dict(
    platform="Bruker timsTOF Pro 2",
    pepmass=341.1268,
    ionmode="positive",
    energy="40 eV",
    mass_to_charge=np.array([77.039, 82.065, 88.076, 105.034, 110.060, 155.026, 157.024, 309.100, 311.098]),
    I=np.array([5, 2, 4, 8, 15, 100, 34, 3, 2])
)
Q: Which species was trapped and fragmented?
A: [M+H]+
Q: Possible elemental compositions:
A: C16H21ClN2O4 (+1.6 ppm), C14H17F5N2O2 (-4.4 ppm), C12H17ClN8O2 (+9.5 ppm); 70 CHNOPSFCl formulas within 10 ppm
Q: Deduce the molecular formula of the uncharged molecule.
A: C16H21ClN2O4
Q: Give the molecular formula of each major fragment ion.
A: 309.100 C15H18ClN2O3+; 155.026 C8H8ClO+; 110.060 C6H8NO+; 105.034 C7H5O+; 88.076 C4H10NO+; 77.039 C6H5+
Q: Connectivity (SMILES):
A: COCCN1CC(C(=O)NCc2ccc(OC)c(Cl)c2)CC1=O
